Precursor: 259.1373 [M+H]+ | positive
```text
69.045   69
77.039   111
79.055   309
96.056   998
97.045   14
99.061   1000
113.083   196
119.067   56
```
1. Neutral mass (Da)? 258.1292
2. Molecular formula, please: C11H16F2N4O
3. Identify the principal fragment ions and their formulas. 119.067 C6H9F2+; 113.083 C4H9N4+; 99.061 C6H8F+; 96.056 C4H6N3+; 79.055 C6H7+
4. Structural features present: amide
5. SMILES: Cn1cnc(CNC(=O)C2CCC(F)(F)CC2)n1
6. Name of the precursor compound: 4,4-difluoro-N-[(1-methyl-1H-1,2,4-triazol-3-yl)methyl]cyclohexane-1-carboxamide
7. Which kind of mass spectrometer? Bruker timsTOF Pro 2
8. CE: 40 eV
9. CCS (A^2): 160.9
